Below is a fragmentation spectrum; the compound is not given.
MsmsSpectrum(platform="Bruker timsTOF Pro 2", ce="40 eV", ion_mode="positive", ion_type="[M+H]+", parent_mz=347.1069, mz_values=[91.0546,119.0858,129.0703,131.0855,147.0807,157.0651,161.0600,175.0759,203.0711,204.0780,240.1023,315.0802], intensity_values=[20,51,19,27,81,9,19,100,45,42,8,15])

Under [M+H]+, neutral M equals 347.1069 - 1.0073 = 346.0996 Da.
formula_candidates=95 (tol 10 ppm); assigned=C17H18N2O4S; error=+2.6 ppm; rdbe=10
Which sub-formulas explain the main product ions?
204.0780 C12H12O3+, loss of C5H7N2OS
203.0711 C12H11O3+, loss of C5H8N2OS
175.0759 C11H11O2+, loss of C6H8N2O2S
161.0600 C10H9O2+, loss of C7H10N2O2S
147.0807 C10H11O+, loss of C7H8N2O3S
131.0855 C10H11+, loss of C7H8N2O4S
129.0703 C10H9+, loss of C7H10N2O4S
Substructure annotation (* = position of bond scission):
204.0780 *Oc1ccc2c(C(C)C)cc(=O)oc2c1
203.0711 *Oc1ccc2c(C(C)C)cc(=O)oc2c1
Record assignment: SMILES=COC(C)c1nsc(Oc2ccc3c(C(C)C)cc(=O)oc3c2)n1; formula=C17H18N2O4S
